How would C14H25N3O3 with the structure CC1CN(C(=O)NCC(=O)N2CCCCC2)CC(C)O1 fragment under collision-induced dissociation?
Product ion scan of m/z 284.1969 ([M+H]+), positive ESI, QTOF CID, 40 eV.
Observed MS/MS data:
abundant [30-100%]: m/z 84.0447 [C4H6NO+]; 86.0967 [C5H12N+]; 98.0972 [C6H12N+]; 101.0352 [C3H5N2O2+]; 142.0874 [C7H12NO2+]; 169.0978 [C8H13N2O2+]
less abundant [5-30%]: m/z 84.0811 [C5H10N+]; 85.0399 [C3H5N2O+]; 112.0765 [C6H10NO+]; 113.0358 [C4H5N2O2+]; 116.1080 [C6H14NO+]
low abundance [0-5%]: m/z 114.0912 [C6H12NO+]; 126.0913 [C7H12NO+]
